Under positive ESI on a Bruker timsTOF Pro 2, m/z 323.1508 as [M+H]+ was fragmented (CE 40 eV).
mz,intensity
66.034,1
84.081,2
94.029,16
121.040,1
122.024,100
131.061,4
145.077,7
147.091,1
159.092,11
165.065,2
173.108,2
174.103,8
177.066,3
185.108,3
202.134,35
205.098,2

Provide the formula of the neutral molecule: C18H18N4O2. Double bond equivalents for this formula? 12. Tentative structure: N#Cc1ccccc1N1CCCN(C(=O)c2cccnc2O)CC1. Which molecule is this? 2-[4-(2-hydroxypyridine-3-carbonyl)-1,4-diazepan-1-yl]benzonitrile.
